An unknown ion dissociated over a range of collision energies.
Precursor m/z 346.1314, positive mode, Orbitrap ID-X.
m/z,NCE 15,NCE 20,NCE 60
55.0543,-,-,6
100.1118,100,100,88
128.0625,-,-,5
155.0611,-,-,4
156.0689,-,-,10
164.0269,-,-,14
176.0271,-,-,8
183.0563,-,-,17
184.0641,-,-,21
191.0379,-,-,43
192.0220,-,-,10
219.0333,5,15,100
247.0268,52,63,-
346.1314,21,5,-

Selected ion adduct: [M+H]+
Empirical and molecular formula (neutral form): C18H20ClN3O2
Putative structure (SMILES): O=C(Cn1nc(-c2ccc(Cl)cc2)ccc1=O)N1CCCCCC1
Name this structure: 2-(2-(azepan-1-yl)-2-oxoethyl)-6-(4-chlorophenyl)pyridazin-3(2H)-one
